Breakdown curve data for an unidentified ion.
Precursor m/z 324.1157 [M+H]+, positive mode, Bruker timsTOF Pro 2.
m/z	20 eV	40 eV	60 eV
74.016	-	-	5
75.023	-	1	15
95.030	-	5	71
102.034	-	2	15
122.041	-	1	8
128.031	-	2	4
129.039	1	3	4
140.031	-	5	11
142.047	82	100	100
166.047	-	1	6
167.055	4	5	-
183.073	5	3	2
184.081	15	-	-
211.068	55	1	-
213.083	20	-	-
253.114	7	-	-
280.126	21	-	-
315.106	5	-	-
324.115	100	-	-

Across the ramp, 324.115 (C15H16F2N3O3+) is the base peak at the low end and 142.047 (C7H6F2N+) at the high end.
fragments: 280.126 C14H16F2N3O+; 142.047 C7H6F2N+; 140.031 C7H4F2N+; 95.030 C6H4F+; 75.023 C6H3+
formula: C15H15F2N3O3
smiles: o1c(CCC)nn(C2CCN(c3c(F)cccc3F)C2=O)c1=O
